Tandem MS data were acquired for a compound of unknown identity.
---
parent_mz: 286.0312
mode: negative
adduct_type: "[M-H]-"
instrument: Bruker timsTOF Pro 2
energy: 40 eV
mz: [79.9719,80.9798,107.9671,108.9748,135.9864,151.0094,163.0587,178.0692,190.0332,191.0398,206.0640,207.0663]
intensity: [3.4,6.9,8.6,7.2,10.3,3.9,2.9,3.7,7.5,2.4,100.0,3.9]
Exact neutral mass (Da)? 287.0383
Give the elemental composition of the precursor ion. C12H13ClNO3S-
What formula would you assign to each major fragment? 206.0640 C11H12NOS-; 190.0332 C10H8NOS-; 178.0692 C10H12NS-; 151.0094 C7H5NOS-; 135.9864 C6H2NOS-; 108.9748 C5HOS-; 80.9798 C4HS-; 79.9719 C4S-
Interpret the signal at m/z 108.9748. C5HOS-
The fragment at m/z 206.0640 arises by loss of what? CHClO2
Identify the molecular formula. C12H14ClNO3S
Index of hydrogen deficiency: 6
Which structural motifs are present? carboxylic acid, amide, piperidine, thiophene, aryl chloride
Exam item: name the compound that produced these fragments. 1-(5-chlorothiophene-2-carbonyl)-3-methylpiperidine-2-carboxylic acid
Output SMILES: N1(C(=O)c2ccc(Cl)s2)CCCC(C)C1C(=O)O
